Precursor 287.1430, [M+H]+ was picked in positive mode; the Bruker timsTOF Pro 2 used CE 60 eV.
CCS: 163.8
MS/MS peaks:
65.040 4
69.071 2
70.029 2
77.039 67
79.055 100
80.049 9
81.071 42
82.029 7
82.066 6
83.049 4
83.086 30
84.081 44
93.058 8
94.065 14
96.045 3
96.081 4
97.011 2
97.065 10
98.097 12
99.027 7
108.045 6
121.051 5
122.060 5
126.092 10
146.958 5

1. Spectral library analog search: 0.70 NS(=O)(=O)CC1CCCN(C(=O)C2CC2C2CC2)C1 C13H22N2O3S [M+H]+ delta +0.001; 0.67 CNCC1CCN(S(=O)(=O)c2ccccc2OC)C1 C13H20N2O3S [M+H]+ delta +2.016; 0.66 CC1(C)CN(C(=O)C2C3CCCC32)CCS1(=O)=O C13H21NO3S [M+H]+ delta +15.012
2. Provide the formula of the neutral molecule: C13H22N2O3S
3. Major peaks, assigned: 84.081 C5H10N+; 79.055 C6H7+; 77.039 C6H5+
4. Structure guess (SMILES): CC1CCN(C(=O)N2CC3CCS(=O)(=O)C3C2)CC1
